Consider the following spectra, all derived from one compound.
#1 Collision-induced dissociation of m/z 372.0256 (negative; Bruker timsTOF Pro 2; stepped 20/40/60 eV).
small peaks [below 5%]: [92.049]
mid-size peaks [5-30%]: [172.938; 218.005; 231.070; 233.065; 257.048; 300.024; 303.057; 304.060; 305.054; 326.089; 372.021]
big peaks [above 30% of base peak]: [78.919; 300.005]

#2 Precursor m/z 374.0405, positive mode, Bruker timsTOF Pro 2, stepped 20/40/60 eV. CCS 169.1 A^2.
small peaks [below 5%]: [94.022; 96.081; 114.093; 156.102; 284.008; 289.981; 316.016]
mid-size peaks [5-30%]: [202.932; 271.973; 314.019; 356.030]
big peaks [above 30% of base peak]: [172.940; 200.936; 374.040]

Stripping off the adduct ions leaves 373.0329 from 372.0256 as [M-H]-; 373.0332 from 374.0405 as [M+H]+.
Question: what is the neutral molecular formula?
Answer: C15H17BrFNO4
Question: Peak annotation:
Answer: from the [M-H]- precursor, 172.938 C6H3BrF-, 78.919 Br-
Question: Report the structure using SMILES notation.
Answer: O=C(O)CCN(CC1CCCO1)C(=O)c1cc(F)ccc1Br
